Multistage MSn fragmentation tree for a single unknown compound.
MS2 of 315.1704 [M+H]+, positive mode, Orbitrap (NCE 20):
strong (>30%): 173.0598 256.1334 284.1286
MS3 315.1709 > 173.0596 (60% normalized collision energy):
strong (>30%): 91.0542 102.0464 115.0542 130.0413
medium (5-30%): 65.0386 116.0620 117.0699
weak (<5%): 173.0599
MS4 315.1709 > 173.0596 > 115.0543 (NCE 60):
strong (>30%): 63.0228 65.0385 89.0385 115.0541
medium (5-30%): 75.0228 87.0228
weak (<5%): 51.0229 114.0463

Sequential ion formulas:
C18H23N2O3+ -(C7H14N2O)-> C11H9O2+ -(C2H2O2)-> C9H7+
Question: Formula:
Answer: C18H22N2O3
Question: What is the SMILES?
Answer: CCc1ccc2occ(C(=O)N3CCCCC3C(=O)NC)c2c1
